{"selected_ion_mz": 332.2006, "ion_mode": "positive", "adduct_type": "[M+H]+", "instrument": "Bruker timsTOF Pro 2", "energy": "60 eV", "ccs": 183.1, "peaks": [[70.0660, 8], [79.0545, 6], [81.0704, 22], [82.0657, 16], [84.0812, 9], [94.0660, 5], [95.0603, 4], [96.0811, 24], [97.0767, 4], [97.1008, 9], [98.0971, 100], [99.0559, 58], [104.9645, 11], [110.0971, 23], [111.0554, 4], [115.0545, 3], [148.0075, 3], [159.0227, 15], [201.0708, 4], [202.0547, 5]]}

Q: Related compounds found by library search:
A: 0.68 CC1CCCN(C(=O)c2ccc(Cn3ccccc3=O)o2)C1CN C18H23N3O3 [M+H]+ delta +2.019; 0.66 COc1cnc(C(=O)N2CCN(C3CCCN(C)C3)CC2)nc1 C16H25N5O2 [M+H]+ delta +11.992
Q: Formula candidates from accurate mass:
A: C15H29N3O3S (+1.1 ppm), C15H27ClFN5 (-1.7 ppm), C18H25F4N (+3.1 ppm), C12H28ClF2N5O (-5.2 ppm); 21 CHNOPSFCl formulas within 10 ppm
Q: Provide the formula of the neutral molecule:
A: C15H29N3O3S
Q: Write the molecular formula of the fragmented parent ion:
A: C15H30N3O3S+
Q: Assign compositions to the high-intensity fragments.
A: 99.0559 C4H7N2O+; 98.0971 C6H12N+; 96.0811 C6H10N+
Q: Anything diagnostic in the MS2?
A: 84.0812 = tetrahydropyridinium (piperidine type)
Q: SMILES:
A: CC1CCC(NS(=O)(=O)CC(=O)N2CCC(N)CC2C)CC1
Q: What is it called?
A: 2-(4-amino-2-methylpiperidin-1-yl)-N-(4-methylcyclohexyl)-2-oxoethane-1-sulfonamide
